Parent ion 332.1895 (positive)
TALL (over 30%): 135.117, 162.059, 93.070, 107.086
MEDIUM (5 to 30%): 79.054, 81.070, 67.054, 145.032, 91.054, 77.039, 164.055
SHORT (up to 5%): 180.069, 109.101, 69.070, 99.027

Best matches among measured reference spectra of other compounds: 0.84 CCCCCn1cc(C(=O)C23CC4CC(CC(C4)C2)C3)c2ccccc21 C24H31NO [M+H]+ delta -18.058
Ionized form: [M+H]+
Molecular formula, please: C16H29NO4S
Major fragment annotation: 162.059 C6H12NO2S+, 135.117 C10H15+, 93.070 C7H9+
Structure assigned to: 4-cyclohexyl-N-[(4-hydroxy-1,1-dioxo-1lambda6-thian-4-yl)methyl]butanamide
What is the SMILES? S1(=O)(=O)CCC(O)(CNC(=O)CCCC2CCCCC2)CC1
Instrument: Bruker timsTOF Pro 2
Which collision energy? 40 eV
CCS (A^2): 186.6
